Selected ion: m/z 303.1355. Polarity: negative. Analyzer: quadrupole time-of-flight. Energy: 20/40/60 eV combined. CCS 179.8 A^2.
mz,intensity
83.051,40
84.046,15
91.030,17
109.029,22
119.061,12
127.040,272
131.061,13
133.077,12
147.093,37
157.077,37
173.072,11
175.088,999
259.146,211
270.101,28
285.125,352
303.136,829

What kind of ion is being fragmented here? [M-H]-
Which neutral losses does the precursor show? H2O (water) to 285.125, CO2 (carbon dioxide) to 259.146
What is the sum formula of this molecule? C16H20N2O4
Candidate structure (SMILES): CC(C)(CC(=O)Nc1cccc(N2CCCC2=O)c1)C(=O)O
